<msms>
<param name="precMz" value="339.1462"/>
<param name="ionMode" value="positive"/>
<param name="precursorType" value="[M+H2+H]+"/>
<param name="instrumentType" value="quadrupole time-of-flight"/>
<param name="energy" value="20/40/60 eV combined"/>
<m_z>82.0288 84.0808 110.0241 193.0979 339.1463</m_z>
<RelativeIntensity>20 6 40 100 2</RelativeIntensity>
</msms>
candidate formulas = C17H21ClN2O3 (-2.4 ppm), C15H20ClF3N2O (+4.9 ppm), C12H24ClF3N2OS (-5.1 ppm), C13H22FN2O5P (-5.2 ppm), C14H20F3N2O2P (+5.4 ppm); 65 CHNOPSFCl formulas within 10 ppm
formula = C17H21ClN2O3
smiles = O=C(c1ccccc1Cl)N1CCCC(C(=O)N2CCOCC2)C1
